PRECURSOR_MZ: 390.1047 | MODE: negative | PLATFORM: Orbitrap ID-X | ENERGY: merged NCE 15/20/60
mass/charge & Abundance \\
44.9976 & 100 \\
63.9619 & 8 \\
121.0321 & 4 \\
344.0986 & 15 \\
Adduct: [M+HCOO]-
Formula: C15H23NO4S2
Smiles: N1(S(=O)(=O)Cc2cccc(C)c2)CC(S(=O)(=O)CC(C)C)C1
